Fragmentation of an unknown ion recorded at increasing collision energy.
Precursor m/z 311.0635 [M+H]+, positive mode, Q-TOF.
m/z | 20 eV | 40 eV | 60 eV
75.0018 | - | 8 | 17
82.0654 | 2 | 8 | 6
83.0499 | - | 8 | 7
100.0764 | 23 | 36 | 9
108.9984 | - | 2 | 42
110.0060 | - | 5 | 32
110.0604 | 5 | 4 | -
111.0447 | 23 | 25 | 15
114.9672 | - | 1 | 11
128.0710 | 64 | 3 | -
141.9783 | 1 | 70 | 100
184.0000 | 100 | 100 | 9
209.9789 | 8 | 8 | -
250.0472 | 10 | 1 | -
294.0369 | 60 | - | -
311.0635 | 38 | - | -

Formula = C12H14N4O2S2
Smiles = NC(=O)CCCCC(=O)Nc1nc(-c2cccs2)ns1
